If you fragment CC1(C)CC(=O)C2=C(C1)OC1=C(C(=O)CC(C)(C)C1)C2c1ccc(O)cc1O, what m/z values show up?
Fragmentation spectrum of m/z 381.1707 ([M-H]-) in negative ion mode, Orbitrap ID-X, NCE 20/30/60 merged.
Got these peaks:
# mz	relative abundance	label
57.0343	0.04	C3H5O-
81.0340	0.04	C5H5O-
97.0656	0.06	C6H9O-
139.0760	0.88	C8H11O2-
225.0550	0.32	C14H9O3-
241.0861	0.91	C15H13O3-
381.1693	1.00	C23H25O5-
